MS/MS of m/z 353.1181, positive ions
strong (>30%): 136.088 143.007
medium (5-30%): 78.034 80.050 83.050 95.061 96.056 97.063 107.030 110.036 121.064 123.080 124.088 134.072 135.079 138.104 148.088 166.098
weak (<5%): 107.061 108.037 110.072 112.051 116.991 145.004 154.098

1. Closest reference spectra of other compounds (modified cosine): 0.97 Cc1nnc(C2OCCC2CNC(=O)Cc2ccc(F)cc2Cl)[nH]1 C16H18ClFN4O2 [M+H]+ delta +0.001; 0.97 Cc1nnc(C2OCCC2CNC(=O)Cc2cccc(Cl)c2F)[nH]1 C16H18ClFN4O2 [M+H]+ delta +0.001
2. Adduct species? [M+H]+
3. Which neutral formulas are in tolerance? C16H18ClFN4O2 (+1.7 ppm), C13H24N2O5S2 (-5.2 ppm), C18H17N4O2P (+5.4 ppm), C16H23F3OS2 (-9.7 ppm); 103 CHNOPSFCl formulas within 10 ppm
4. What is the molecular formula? C16H18ClFN4O2
5. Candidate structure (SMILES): Cc1nnc(C2OCCC2CNC(=O)Cc2c(F)cccc2Cl)[nH]1
6. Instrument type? Bruker timsTOF Pro 2
7. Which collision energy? 60 eV
8. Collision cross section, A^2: 178.3
